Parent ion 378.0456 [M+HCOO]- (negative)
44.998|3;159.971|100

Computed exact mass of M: 333.0469
Formula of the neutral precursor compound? C13H17Cl2N3OS
Groups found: tertiary amine; aniline nitrogen; benzene ring; morpholine; aryl chloride
Proposed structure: S=C(NCCN1CCOCC1)Nc1ccc(Cl)c(Cl)c1
What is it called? N-(3,4-dichlorophenyl)-N'-[2-(4-morpholinyl)ethyl]thiourea
Instrument: Orbitrap ID-X
Energy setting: NCE 60%
